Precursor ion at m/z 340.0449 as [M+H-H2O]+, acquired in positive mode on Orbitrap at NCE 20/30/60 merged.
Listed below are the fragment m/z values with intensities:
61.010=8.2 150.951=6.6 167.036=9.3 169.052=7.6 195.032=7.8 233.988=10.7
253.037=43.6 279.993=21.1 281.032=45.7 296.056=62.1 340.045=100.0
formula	C17H11NO8
smiles	COc1cc(O)cc2c1cc([N+](=O)[O-])c1c(C(=O)O)cc3c(c12)OCO3
name	Aristolochic acid d
